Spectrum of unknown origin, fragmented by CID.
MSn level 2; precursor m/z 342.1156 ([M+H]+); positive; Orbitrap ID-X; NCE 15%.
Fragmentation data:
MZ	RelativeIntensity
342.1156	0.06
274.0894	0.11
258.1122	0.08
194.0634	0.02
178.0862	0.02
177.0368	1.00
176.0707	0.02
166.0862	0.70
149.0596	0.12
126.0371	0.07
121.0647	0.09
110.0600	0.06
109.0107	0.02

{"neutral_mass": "341.1086", "precursor_ion": "C19H20NO3S+", "fragments": "177.0368 C10H9OS+; 166.0862 C9H12NO2+; 149.0596 C9H9O2+", "formula": "C19H19NO3S", "rdbe": "11", "groups": "amide, methoxy, benzene ring, furan, thiophene", "name": "N-[2-(furan-2-yl)-2-(thiophen-2-yl)ethyl]-2-(3-methoxyphenyl)acetamide", "smiles": "c1ccoc1C(CNC(=O)Cc1cccc(OC)c1)c1cccs1"}
